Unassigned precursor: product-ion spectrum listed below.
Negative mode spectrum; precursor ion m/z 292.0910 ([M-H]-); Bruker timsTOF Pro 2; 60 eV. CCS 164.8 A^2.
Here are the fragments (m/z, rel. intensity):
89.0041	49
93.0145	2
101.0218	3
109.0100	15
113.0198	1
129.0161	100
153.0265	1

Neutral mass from [M-H]-: 292.0910 + 1.0073 = 293.0983 Da.
10 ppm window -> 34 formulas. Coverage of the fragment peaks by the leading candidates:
C7H13F2N9S 0.0 ppm, 100%
C11H14F3N3O3 -1.5 ppm, 100%
C14H13F2N3O2 +2.4 ppm, 100%
The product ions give C14H13F2N3O2 and C7H13F2N9S the same support; formula: C14H13F2N3O2 (+2.4 ppm, RDBE 9).
Top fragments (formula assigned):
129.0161 C6H3F2O-, loss of C8H9N3O
109.0100 C6H2FO-, loss of C8H10FN3O
101.0218 C5H3F2-, loss of C9H9N3O2
Confirmed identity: N-(4-cyclopropyl-1H-pyrazol-3-yl)-2-(3,4-difluorophenoxy)acetamide, C14H13F2N3O2, O=C(COc1ccc(F)c(F)c1)Nc1n[nH]cc1C1CC1
